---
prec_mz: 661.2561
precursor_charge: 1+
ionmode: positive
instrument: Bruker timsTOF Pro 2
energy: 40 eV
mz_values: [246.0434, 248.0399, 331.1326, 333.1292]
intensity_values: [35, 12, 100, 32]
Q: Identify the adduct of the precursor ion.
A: [2M+H]+
Q: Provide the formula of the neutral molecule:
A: C17H19ClN4O
Q: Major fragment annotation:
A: 331.1326 C17H20ClN4O+, 246.0434 C12H9ClN3O+
Q: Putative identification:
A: 3-chloro-5-(piperidine-1-carbonyl)-N-[(pyridin-3-yl)methyl]pyridin-2-amine
Q: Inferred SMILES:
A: O=C(c1cnc(NCc2cccnc2)c(Cl)c1)N1CCCCC1
